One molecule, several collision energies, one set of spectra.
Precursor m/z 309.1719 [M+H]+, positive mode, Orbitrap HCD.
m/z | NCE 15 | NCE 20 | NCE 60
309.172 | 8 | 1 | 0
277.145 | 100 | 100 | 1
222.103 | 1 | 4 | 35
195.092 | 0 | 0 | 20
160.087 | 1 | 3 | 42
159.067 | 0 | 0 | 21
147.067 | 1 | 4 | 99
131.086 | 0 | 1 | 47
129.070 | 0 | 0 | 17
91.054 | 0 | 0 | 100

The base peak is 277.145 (C17H17N4+) when the collision energy is low and 91.054 (C7H7+) when it is high.
1. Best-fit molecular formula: C18H20N4O
2. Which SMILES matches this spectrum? CCC(CNc1ncnc2cnccc12)(OC)c1ccccc1
